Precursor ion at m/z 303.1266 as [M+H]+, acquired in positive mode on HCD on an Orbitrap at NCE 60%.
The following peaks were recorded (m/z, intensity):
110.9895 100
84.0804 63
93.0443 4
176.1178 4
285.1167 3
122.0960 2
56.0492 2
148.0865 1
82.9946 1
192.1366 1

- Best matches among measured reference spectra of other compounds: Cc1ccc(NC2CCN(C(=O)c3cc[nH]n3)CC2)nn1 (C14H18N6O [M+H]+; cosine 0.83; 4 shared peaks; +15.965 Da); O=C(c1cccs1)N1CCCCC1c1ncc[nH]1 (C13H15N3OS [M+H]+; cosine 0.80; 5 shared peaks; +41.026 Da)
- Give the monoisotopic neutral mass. 302.1201
- Possible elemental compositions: C14H20ClFN2O2 (-1.4 ppm), C15H18N4OS (-2.7 ppm), C7H17ClF2N8O (+3.7 ppm); 20 CHNOPSFCl formulas within 5 ppm
- Molecular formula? C15H18N4OS
- Peak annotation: 285.1167 C15H17N4S+; 176.1178 C10H14N3+; 110.9895 C5H3OS+; 93.0443 C5H5N2+; 84.0804 C5H10N+
- Any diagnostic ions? 84.0804 = tetrahydropyridinium (piperidine type)
- What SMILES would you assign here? c1(CNC(=O)c2cccs2)nccc(N2CCCCC2)n1
